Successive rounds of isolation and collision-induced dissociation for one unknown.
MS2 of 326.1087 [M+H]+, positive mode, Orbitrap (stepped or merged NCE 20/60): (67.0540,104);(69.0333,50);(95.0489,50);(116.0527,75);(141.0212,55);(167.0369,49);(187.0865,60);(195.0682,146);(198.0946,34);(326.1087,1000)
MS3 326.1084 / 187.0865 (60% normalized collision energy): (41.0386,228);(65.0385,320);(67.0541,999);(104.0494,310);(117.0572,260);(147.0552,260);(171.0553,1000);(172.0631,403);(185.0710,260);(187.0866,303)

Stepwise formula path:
C15H21ClN3OS+, minus C4H10ClNS gives C11H11N2O+
{"formula": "C15H20ClN3OS", "smiles": "O=C(C1CCCN(c2ccncc2Cl)C1)N1CCSCC1"}
